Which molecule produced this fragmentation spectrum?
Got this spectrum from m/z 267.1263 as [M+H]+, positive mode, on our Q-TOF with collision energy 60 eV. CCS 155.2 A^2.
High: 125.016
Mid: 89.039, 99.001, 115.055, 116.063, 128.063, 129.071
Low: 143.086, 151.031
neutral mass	266.1186
formula	C14H19ClN2O
rdbe	6
groups	amide; primary amine; benzene ring; pyrrolidine; aryl chloride
smiles	CC(N)C(=O)N1CCCC1Cc1ccccc1Cl
